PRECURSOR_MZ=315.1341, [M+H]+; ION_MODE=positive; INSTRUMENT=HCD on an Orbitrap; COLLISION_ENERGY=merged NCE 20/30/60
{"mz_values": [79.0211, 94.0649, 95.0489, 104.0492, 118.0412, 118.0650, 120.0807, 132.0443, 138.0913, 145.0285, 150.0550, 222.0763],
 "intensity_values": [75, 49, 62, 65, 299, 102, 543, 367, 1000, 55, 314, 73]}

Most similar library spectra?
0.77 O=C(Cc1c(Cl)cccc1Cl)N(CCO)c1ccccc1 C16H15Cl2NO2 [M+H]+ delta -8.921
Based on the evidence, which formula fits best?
C17H18N2O4
What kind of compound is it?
Benzene and substituted derivatives / Phenylacetamides
Tentative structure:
O=C(NO)c1ccc(CC(=O)N(CCO)c2ccccc2)cc1
Compound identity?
HPOB
